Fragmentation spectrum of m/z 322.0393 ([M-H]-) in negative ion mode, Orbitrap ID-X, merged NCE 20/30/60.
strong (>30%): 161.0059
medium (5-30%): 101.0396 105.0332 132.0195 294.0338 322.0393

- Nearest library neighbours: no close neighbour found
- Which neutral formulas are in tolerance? C14H13NO6S (+0.7 ppm), C11H14FNO7S (-2.9 ppm), C15H9N5O2S (-3.5 ppm), C16H15Cl2NO2 (-4.4 ppm); 43 CHNOPSFCl formulas within 5 ppm
- Empirical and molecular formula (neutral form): C15H9N5O2S
- Major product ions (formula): 161.0059 C9H5OS-
- What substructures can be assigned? amide, benzene ring, pyridine
- Structure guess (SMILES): O=C(Nc1cccn2nnnc12)c1cc2ccccc2c(=O)s1
